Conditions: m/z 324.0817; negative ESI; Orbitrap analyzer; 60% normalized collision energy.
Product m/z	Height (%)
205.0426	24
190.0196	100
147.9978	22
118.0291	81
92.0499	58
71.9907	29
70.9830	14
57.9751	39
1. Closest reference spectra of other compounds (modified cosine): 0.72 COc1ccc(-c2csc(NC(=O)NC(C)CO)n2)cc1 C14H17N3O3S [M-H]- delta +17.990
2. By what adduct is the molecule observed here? [M-H]-
3. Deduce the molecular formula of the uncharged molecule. C17H15N3O2S
4. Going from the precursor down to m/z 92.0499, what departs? C11H8N2O2S
5. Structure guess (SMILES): COc1ccc(-c2csc(NC(=O)Nc3ccccc3)n2)cc1
6. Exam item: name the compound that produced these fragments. 1-(4-(4-methoxyphenyl)thiazol-2-yl)-3-phenylurea
